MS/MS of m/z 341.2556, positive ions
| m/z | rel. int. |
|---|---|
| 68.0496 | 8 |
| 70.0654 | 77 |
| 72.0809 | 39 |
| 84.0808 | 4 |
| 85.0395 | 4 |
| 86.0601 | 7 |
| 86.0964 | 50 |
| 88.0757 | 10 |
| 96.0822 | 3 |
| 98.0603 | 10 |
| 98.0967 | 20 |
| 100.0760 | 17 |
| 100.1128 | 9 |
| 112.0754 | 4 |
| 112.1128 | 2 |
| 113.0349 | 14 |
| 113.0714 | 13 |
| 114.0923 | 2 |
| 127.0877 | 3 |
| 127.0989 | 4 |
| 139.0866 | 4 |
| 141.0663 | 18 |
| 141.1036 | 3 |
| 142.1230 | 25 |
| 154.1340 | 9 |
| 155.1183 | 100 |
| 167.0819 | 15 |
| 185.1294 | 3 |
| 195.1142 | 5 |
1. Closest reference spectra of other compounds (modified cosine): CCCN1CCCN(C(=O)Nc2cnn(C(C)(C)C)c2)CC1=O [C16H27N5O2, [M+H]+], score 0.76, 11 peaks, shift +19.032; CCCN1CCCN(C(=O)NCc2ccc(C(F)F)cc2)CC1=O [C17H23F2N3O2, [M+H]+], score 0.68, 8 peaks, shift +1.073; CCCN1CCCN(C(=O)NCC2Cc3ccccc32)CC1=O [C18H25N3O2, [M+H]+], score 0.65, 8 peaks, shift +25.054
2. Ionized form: [M+H]+
3. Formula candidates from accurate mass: C10H32N10OS (+0.6 ppm), C17H32N4O3 (+2.6 ppm), C17H32F4N2 (-5.4 ppm), C11H33N8O2P (+5.6 ppm); 13 CHNOPSFCl formulas within 10 ppm
4. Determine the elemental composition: C17H32N4O3
5. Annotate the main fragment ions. 155.1183 C8H15N2O+; 142.1230 C8H16NO+; 86.0964 C5H12N+; 72.0809 C4H10N+; 70.0654 C4H8N+
6. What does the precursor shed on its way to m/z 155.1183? C9H18N2O2
7. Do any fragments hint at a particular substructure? 100.0760 = methylene-morpholinium
8. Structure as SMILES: CCCN1CCCN(C(=O)NC(C)C(C)N2CCOCC2)CC1=O
9. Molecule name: N-[3-(morpholin-4-yl)butan-2-yl]-3-oxo-4-propyl-1,4-diazepane-1-carboxamide
10. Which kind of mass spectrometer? Bruker timsTOF Pro 2
11. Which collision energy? 60 eV
12. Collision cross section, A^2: 180.4
